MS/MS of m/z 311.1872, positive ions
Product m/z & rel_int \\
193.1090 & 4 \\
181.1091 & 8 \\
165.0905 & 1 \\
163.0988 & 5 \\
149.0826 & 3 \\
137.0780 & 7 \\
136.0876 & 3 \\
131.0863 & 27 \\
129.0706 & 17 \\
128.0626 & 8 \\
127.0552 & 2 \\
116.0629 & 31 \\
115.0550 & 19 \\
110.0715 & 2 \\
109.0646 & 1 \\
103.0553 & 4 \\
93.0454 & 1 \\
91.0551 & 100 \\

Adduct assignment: [M+H]+. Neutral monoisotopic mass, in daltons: 310.1794. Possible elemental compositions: C18H22N4O (+1.8 ppm), C18H30S2 (+3.3 ppm), C8H23FN10S (-4.1 ppm), C14H30O5S (-4.7 ppm); 24 CHNOPSFCl formulas within 10 ppm. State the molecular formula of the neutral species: C18H22N4O. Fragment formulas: 131.0863 C10H11+, 116.0629 C9H8+, 91.0551 C7H7+. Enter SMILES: c1ccc2c(c1)CCC2CNc1cc(N2CCOCC2)ncn1. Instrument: Bruker timsTOF Pro 2. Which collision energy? 60 eV. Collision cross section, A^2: 174.8.
